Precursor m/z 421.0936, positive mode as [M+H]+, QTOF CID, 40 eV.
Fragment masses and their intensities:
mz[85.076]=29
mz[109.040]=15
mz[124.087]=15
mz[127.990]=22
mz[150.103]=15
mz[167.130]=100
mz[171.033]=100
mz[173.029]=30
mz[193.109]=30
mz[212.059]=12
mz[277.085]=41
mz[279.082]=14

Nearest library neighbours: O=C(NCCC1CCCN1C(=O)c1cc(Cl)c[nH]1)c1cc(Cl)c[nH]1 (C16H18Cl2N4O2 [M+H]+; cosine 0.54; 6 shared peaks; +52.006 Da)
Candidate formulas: C18H18Cl2N6O2 (-1.2 ppm), C15H11F3N10S (+5.3 ppm), C24H12F4N2O (-5.4 ppm), C20H18ClFN2O5 (-6.0 ppm), C20H8N10O2 (+7.5 ppm); 276 CHNOPSFCl formulas within 10 ppm
Give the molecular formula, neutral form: C18H18Cl2N6O2
Elemental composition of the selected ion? C18H19Cl2N6O2+
Structural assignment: Cn1cc(C2CN(C(=O)c3cc(Cl)c[nH]3)CCN2C(=O)c2cc(Cl)c[nH]2)cn1
Proposed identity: 1,4-bis(4-chloro-1H-pyrrole-2-carbonyl)-2-(1-methyl-1H-pyrazol-4-yl)piperazine
